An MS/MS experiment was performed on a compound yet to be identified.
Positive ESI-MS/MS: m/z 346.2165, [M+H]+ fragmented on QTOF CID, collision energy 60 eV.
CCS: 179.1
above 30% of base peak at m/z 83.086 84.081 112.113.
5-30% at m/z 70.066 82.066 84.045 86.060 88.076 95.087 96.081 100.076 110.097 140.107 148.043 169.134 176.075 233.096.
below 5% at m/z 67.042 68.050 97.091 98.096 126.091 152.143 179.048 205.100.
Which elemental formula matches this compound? C16H31N3O3S
Translate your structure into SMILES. CC1(C)CCCN(S(=O)(=O)N2CCC(N3CCOCC3)CC2)C1
